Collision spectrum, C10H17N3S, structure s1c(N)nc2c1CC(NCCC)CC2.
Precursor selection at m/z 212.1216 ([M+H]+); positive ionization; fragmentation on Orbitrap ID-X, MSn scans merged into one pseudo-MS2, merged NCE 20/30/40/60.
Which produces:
strong (>30%): 153.0482 [C7H9N2S+]
medium (5-30%): 111.0264 67.0542 [C5H7+] 126.0373 [C6H8NS+] 94.0651 212.1222 [C10H18N3S+] 82.0652 [C5H8N+] 65.0386 [C5H5+] 99.0263 77.0386 44.9794 95.0492
weak (<5%): 55.0543 [C4H7+] 151.0327 [C7H7N2S+] 51.0230 [C4H3+] 78.0464 [C6H6+]
